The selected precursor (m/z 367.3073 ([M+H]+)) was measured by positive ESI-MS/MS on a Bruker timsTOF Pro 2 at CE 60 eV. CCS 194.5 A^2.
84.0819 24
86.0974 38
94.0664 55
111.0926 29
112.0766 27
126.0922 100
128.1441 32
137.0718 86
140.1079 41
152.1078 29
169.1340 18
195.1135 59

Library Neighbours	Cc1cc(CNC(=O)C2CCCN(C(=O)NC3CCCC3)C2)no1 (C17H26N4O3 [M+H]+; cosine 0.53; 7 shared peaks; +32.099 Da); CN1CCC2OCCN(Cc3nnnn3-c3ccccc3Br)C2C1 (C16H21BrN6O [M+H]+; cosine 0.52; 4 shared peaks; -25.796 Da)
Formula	C20H38N4O2
Fragments	195.1135 C10H15N2O2+, 137.0718 C7H9N2O+, 126.0922 C7H12NO+
Diagnostic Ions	84.0819 = tetrahydropyridinium (piperidine type)
Smiles	CCCN(CC)CC(C)NC(=O)C1CCCN(C(=O)NC2CCCC2)C1
